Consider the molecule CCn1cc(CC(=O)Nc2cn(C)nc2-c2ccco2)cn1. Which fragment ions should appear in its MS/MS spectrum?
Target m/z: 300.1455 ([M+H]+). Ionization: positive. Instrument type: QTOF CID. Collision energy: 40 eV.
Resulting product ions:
164.081 = 0.12
147.055 = 0.05
137.071 = 0.03
136.087 = 0.09
134.071 = 0.02
133.077 = 0.02
123.055 = 0.03
119.060 = 0.10
109.077 = 1.00
107.061 = 0.03
106.030 = 0.03
95.061 = 0.03
92.050 = 0.03
81.045 = 0.57
80.050 = 0.03
69.045 = 0.02
